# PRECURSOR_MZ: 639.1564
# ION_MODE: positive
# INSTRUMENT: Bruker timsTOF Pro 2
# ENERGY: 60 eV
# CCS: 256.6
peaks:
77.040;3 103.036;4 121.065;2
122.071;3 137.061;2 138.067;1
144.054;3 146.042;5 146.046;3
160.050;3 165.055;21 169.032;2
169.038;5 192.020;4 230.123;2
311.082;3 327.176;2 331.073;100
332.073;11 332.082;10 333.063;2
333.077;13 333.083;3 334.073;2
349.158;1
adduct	[2M+Na]+
formula	C14H16N2O4S
precursor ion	C28H32N4NaO8S2+
fragments	77.040 C6H5+
smiles	CCOc1ccc(S(=O)(=O)Nc2nocc2C2CC2)cc1
